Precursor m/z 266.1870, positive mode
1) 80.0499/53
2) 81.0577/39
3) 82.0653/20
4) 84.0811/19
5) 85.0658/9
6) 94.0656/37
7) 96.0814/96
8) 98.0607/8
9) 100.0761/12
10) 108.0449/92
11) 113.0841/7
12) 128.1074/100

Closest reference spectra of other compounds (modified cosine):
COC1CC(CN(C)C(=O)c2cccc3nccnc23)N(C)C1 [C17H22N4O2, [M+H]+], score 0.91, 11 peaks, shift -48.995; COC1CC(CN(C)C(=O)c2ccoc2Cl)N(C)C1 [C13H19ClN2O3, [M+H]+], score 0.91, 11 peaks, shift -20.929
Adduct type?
[M+H]+
Possible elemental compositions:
C7H23N9S (0.0 ppm), C11H24FN3O3 (-1.7 ppm), C14H23N3O2 (+2.6 ppm), C9H24ClN7 (+5.9 ppm), C7H20FN9O (+8.4 ppm); 7 CHNOPSFCl formulas within 10 ppm
Proposed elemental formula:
C14H23N3O2
Precursor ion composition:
C14H24N3O2+
Which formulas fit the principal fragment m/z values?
128.1074 C7H14NO+, 108.0449 C6H6NO+, 96.0814 C6H10N+, 94.0656 C6H8N+, 84.0811 C5H10N+, 82.0653 C5H8N+, 81.0577 C5H7N+, 80.0499 C5H6N+
Q: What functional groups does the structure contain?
amide, methoxy, tertiary amine, pyrrolidine
Suggested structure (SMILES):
COC1CC(CN(C)C(=O)c2[nH]ccc2C)N(C)C1
MS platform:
Bruker timsTOF Pro 2
CE:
60 eV
Collision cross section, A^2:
158.0
